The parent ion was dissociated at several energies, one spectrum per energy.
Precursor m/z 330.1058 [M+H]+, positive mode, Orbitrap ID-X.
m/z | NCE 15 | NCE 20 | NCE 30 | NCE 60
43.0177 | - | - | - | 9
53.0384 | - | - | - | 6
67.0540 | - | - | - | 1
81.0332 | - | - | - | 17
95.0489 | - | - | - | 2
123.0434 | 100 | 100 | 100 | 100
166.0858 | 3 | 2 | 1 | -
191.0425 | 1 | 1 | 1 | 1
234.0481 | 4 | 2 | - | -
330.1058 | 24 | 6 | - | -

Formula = C14H14F3N3O3
Smiles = Cc1cc(C(=O)NCCn2nc(C(F)(F)F)ccc2=O)c(C)o1
